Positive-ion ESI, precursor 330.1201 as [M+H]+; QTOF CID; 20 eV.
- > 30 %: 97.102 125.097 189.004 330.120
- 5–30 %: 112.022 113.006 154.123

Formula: C15H23NO3S2
Smiles: CCS(=O)(=O)c1ccc(CNC(=O)CC2CCCCC2)s1
